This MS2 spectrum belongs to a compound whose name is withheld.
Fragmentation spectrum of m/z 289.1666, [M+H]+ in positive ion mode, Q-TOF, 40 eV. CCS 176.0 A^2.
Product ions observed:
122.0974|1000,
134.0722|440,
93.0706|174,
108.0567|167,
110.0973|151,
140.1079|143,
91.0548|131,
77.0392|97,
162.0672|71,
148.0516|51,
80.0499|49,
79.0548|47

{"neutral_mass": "288.1586", "precursor_ion": "C15H21N4O2+", "fragments": "140.1079 C8H14NO+; 134.0722 C7H8N3+; 122.0974 C8H12N+; 110.0973 C7H12N+; 108.0567 C5H6N3+; 93.0706 C7H9+; 91.0548 C7H7+; 77.0392 C6H5+", "formula": "C15H20N4O2", "rdbe": "8", "groups": "alcohol, tertiary amine, pyrrolidine, pyrazole", "smiles": "Cn1cc(-c2cc(CN3CCC(O)(C4CC4)C3)on2)cn1"}
